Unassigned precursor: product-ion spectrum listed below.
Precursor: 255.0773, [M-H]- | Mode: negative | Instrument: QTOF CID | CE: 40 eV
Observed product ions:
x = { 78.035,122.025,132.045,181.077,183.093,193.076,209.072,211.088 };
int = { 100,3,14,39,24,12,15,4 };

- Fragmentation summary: 183.093 C12H11N2-, 181.077 C12H9N2-, 78.035 C5H4N-
- Which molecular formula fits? C14H12N2O3
- Hydrogen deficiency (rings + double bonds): 10
- Structure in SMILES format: Cc1cccc(C(=O)O)c1NC(=O)c1ccncc1
